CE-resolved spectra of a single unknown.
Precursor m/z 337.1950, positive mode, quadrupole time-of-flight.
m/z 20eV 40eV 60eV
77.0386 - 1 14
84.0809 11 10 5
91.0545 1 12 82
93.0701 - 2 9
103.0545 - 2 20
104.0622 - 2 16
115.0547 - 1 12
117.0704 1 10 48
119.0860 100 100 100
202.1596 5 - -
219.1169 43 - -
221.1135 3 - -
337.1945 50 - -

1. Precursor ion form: [M+H]+
2. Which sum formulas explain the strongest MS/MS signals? 119.0860 C9H11+, 117.0704 C9H9+, 115.0547 C9H7+, 104.0622 C8H8+, 103.0545 C8H7+, 91.0545 C7H7+, 84.0809 C5H10N+, 77.0386 C6H5+
3. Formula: C18H28N2O2S
4. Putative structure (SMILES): S1(=O)(=O)CCN(C2CCN(C(C)c3ccccc3C)CC2)CC1
5. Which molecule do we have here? 4-{1-[1-(2-methylphenyl)ethyl]piperidin-4-yl}-1lambda6-thiomorpholine-1,1-dione
